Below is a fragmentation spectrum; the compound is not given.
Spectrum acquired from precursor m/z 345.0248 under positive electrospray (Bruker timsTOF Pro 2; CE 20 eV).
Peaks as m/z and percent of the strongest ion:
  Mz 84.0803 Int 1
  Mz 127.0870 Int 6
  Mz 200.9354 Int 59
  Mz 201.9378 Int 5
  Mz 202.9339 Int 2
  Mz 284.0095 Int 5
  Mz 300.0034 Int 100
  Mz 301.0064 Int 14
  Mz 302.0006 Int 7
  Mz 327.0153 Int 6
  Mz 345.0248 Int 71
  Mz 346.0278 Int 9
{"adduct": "[M+H]+", "neutral_losses": "CH3NO (formamide (or NH3 + CO)) to 300.0034", "formula": "C13H14BrFN2O3", "smiles": "C1(O)(C(N)=O)CCCN(C(=O)c2cc(F)ccc2Br)C1", "name": "1-(2-bromo-5-fluorobenzoyl)-3-hydroxypiperidine-3-carboxamide"}
